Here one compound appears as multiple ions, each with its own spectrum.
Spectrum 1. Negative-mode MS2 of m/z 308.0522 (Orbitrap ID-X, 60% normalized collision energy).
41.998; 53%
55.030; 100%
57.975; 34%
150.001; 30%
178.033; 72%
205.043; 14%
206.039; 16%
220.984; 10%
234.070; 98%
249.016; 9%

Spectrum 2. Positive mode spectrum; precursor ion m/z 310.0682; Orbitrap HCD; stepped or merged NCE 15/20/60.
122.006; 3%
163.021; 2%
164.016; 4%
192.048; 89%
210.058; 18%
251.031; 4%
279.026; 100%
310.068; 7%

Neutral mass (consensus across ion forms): 309.0595 from 308.0522 as [M-H]-, 309.0609 from 310.0682 as [M+H]+
Formula	C13H15N3O2S2
Fragments	from the [M-H]- precursor, 249.016 C11H9N2OS2-; 220.984 C9H5N2OS2-; 205.043 C10H9N2OS-; 57.975 CNS-; 41.998 CNO-
Smiles	CNC(=O)CSc1nc2sc3c(c2c(=O)[nH]1)CCCC3
